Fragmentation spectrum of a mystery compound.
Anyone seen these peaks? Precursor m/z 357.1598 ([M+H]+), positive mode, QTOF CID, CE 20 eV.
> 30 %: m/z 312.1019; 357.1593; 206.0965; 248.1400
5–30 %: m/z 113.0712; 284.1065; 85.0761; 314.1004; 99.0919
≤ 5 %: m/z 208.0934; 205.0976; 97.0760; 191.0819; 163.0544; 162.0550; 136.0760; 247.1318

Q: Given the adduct [M+H]+, what is the neutral mass? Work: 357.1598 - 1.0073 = 356.1525 Da.
67 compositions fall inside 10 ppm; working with C15H24N4O4S (+2.0 ppm; RDBE 6).
Can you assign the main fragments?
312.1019 C13H18N3O4S+, loss of dimethylamine or ethylamine (C2H7N)
284.1065 C12H18N3O3S+, loss of C3H7NO
248.1400 C13H18N3O2+, loss of C2H7NO2S
205.0976 C11H13N2O2+, loss of C4H12N2O2S
113.0712 C5H9N2O+, loss of C10H16N2O3S
99.0919 C5H11N2+, loss of C10H14N2O4S
85.0761 C4H9N2+, loss of C11H16N2O4S
Annotated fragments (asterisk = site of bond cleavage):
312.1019 *S(=O)(=O)N1CCN(CC(=O)Nc2ccc(OC)cc2)CC1
284.1065 *c1ccc(NC(=O)CN2CCN(S(*)(=O)=O)CC2)cc1
248.1400 *N1CCN(CC(=O)Nc2ccc(OC)cc2)CC1
99.0919 *CN1CCN(*)CC1
Match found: C15H24N4O4S / COc1ccc(NC(=O)CN2CCN(S(=O)(=O)N(C)C)CC2)cc1
